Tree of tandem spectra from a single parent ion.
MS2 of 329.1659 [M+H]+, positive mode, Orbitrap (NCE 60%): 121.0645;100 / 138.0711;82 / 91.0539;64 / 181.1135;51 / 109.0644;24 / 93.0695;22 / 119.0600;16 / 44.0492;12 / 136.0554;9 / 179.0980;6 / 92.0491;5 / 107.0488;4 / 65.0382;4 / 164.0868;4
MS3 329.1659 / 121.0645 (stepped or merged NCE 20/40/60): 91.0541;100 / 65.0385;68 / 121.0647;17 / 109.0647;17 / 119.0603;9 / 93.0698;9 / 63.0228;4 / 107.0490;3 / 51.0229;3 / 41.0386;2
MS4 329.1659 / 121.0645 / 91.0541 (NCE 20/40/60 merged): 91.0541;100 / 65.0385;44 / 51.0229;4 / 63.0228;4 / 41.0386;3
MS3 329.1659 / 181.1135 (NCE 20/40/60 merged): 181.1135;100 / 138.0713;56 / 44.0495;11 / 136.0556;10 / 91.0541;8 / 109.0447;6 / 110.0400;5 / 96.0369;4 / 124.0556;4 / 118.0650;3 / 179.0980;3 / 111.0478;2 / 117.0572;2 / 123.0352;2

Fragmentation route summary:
C19H22FN2O2+, minus C11H13FN2O gives C8H9O+, minus CH2O gives C7H7+
C19H22FN2O2+, minus C9H8O2 gives C10H14FN2+
Formula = C19H21FN2O2
Smiles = COc1ccccc1CC(=O)N1CCN(c2ccc(F)cc2)CC1
Name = 1-(4-fluorophenyl)-4-[(2-methoxyphenyl)acetyl]piperazine
